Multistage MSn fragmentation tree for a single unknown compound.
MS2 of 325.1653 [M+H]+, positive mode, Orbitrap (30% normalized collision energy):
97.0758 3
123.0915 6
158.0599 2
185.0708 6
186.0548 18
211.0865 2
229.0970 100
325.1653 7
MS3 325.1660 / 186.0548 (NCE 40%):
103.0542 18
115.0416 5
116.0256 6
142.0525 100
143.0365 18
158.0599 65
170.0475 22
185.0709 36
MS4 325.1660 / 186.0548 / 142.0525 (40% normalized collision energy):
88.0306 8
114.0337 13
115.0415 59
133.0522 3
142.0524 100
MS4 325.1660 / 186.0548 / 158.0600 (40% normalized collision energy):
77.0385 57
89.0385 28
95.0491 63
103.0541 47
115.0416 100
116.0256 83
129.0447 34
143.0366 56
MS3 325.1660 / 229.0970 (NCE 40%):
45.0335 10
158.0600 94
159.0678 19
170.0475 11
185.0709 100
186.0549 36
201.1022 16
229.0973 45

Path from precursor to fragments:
C18H21N4O2+, minus C7H13N3 gives C11H8NO2+, minus CO gives C10H8NO+
C18H21N4O2+, minus C5H8N2 gives C13H13N2O2+
Molecular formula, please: C18H20N4O2
Give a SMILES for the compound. c1c(OC)ccc2nccc(C(=O)NCCn3nc(C)cc3C)c12
